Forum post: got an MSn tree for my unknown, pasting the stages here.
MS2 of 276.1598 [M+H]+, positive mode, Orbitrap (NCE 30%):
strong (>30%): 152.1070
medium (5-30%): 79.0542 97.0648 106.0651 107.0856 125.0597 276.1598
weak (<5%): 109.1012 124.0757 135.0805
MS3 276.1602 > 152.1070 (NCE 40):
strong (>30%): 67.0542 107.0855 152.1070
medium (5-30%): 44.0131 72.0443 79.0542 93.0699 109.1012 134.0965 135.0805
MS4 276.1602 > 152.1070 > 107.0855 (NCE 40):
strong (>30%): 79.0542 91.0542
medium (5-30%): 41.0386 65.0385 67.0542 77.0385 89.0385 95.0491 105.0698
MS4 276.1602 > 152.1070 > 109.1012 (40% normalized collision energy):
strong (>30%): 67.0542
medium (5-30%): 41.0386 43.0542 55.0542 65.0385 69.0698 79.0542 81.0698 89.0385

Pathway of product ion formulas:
C16H22NO3+ -(C7H8O2)-> C9H14NO+ -(CH3NO)-> C8H11+
C16H22NO3+ -(C7H8O2)-> C9H14NO+ -(CHNO)-> C8H13+
1. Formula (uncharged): C16H21NO3
2. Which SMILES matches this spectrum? O=C(O)C1CC=CC(NC(=O)C2CC3C=CC2CC3)C1
